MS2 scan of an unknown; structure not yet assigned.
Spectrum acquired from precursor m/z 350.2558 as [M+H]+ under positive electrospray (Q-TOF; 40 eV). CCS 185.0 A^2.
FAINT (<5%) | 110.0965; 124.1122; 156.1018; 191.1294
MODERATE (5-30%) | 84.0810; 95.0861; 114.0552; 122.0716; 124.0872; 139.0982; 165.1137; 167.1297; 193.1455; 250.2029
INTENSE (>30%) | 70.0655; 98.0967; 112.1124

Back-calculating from [M+H]+, 350.2558 - 1.0073 yields a neutral mass of 349.2485 Da.
Considering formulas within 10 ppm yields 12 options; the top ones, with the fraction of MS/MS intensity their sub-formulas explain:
C18H31N5O2 +2.1 ppm, 100%
C16H36N3O3P -2.6 ppm, 86%
C18H36FNO2S +9.9 ppm, 84%
The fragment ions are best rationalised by C18H31N5O2 (delta +2.1 ppm, RDBE 6).
Assign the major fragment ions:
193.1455 C10H17N4+, loss of C8H15NO2
167.1297 C8H15N4+, loss of C10H17NO2
124.0872 C6H10N3+, loss of C12H22N2O2
122.0716 C6H8N3+, loss of C12H24N2O2
114.0552 C5H8NO2+, loss of C13H24N4
112.1124 C7H14N+, loss of C11H18N4O2
98.0967 C6H12N+, loss of C12H20N4O2
84.0810 C5H10N+, loss of C13H22N4O2
70.0655 C4H8N+, loss of C14H24N4O2; pyrrolinium (proline/pyrrolidine immonium)
Bond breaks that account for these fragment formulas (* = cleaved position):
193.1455 *C(*)CC(C)NC1CCCn2ncnc21
167.1297 *C(C)NC1CCCn2ncnc21
124.0872 *C1CCCn2ncnc21
122.0716 *C1CCCn2ncnc21
Verdict: CC(CC1CCCN1C(=O)OC(C)(C)C)NC1CCCn2ncnc21 (formula C18H31N5O2).
